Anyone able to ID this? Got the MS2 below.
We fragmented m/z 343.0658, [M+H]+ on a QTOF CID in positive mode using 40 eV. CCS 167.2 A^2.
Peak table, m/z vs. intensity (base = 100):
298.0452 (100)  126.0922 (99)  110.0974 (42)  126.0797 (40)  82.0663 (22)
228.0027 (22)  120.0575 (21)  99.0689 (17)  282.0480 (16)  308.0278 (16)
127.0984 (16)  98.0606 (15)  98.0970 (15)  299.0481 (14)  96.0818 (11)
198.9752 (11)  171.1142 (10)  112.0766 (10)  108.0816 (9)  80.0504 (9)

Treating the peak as [M+H]+ leaves a neutral of 343.0658 - 1.0073 = 342.0585 Da.
Elemental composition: C14H19BrN2O3, +1.8 ppm, RDBE 6.
Product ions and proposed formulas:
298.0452 C13H17BrNO2+, loss of formamide (or NH3 + CO) (CH3NO)
282.0480 C13H17BrNO+, loss of CH3NO2
228.0027 C9H11BrNO+, loss of C5H9NO2
126.0922 C7H12NO+, loss of C7H8BrNO2
126.0797 C6H10N2O+, loss of C8H10BrO2
120.0575 C8H8O+, loss of C6H12BrN2O2
110.0974 C7H12N+, loss of C7H8BrNO3
99.0689 C5H9NO+, loss of C9H11BrNO2
82.0663 C5H8N+, loss of C9H12BrNO3
Structural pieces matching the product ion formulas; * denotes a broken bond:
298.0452 *C1(O)CCCN(CCOc2ccccc2Br)C1
282.0480 *C1(*)CCCN(CCOc2ccccc2Br)C1
126.0922 *CCN1CCCC(*)(O)C1
126.0797 *N1CCCC(*)(C(N)=O)C1
Our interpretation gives 1-[2-(2-bromophenoxy)ethyl]-3-hydroxypiperidine-3-carboxamide (C14H19BrN2O3): NC(=O)C1(O)CCCN(CCOc2ccccc2Br)C1
